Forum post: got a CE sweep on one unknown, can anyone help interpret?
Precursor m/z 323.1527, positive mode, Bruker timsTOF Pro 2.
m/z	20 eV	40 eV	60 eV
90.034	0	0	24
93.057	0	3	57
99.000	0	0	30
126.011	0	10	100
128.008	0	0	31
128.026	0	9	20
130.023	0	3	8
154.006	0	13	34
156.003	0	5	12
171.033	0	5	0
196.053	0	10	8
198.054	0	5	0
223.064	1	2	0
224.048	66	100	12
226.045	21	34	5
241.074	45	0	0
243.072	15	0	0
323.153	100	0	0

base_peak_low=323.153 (C17H24ClN2O2+); base_peak_high=126.011 (C6H5ClN+)
Determine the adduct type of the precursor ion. [M+H]+. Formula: C17H23ClN2O2. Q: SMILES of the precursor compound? CCCC(=O)Nc1ccc(Cl)c(C(=O)NC2CCCCC2)c1.
